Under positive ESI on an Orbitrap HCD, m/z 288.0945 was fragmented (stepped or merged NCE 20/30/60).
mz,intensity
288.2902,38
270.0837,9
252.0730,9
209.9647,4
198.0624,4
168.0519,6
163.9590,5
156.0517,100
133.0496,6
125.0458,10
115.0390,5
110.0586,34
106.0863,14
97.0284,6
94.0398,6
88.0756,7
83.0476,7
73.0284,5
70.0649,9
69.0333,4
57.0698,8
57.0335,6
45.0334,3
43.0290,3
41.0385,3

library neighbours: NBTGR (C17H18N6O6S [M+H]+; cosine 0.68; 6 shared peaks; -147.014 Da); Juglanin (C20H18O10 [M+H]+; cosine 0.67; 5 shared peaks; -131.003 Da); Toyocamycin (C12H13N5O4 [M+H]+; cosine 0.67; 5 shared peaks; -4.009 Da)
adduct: [M+H]+
formula: C9H13N5O6
fragments: 270.0837 C9H12N5O5+; 252.0730 C9H10N5O4+; 156.0517 C4H6N5O2+; 125.0458 C4H5N4O+; 110.0586 C4H6N4+; 106.0863 C4H12NO2+; 88.0756 C4H10NO+; 57.0698 C4H9+
groups: alcohol, nitro, pyrimidine
name: Clitocine
smiles: Nc1ncnc(NC2OC(CO)C(O)C2O)c1[N+](=O)[O-]
main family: Tricholomataceae
